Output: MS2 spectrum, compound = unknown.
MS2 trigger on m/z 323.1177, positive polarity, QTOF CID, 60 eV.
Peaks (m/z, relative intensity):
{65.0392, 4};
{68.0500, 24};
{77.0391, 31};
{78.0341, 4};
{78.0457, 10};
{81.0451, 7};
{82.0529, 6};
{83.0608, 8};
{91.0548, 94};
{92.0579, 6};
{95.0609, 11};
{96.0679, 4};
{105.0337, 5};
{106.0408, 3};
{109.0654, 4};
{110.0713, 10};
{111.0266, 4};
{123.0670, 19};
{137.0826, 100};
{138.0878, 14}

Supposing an [M+H]+ ion, M works out to 323.1177 - 1.0073 = 322.1104 Da.
61 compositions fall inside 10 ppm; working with C14H18N4O3S (+1.4 ppm; RDBE 8).
How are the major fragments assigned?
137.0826 C6H9N4+, loss of C8H10O3S
123.0670 C5H7N4+, loss of C9H12O3S
110.0713 C5H8N3+, loss of C9H11NO3S
91.0548 C7H7+, loss of C7H12N4O3S
77.0391 C6H5+, loss of C8H14N4O3S; phenyl
Fragment-to-structure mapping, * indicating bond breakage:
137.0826 *Nc1nc(C2CC2)nn1C
123.0670 *Nc1nc(C2CC2)nn1*
110.0713 *c1nc(C2CC2)nn1*
91.0548 *c1ccc(C)cc1*
The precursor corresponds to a C14H18N4O3S species with structure c1(NS(=O)(=O)c2cc(C)ccc2OC)nc(C2CC2)nn1C.
